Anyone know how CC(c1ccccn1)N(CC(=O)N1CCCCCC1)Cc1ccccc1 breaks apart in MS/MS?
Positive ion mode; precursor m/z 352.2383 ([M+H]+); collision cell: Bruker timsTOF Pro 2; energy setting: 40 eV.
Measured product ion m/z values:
mz  intensity
78.035  4
91.055  100
98.097  3
100.113  14
106.066  100
120.081  23
121.077  12
133.076  4
183.150  2
196.113  4
225.139  49
247.181  3
